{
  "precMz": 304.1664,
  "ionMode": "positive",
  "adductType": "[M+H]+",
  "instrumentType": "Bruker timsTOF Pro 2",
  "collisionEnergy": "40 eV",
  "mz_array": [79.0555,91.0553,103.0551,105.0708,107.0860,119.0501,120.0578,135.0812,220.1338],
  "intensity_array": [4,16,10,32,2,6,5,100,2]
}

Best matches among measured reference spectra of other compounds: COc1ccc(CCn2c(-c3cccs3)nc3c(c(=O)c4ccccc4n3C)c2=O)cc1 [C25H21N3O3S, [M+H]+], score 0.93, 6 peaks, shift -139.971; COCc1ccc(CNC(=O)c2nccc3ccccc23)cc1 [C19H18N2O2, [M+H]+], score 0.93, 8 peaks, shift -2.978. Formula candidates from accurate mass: C14H26NO4P (-2.7 ppm), C16H21N3O3 (+2.7 ppm), C15H26ClNO3 (-3.3 ppm), C9H18FN9O2 (+7.8 ppm); 20 CHNOPSFCl formulas within 10 ppm. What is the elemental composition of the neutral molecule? C16H21N3O3. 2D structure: COCc1ccc(CN2CC(O)CC2c2nc(C)no2)cc1.
